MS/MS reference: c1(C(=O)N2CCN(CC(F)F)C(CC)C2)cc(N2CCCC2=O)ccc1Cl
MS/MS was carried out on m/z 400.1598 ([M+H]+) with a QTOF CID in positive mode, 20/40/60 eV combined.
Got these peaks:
222.032 1000
400.160 631
194.037 404
329.087 168
166.006 91
319.122 87
138.011 54
130.066 49
265.075 42
131.073 39
117.058 29
115.055 27
139.019 25
CCS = 189.1
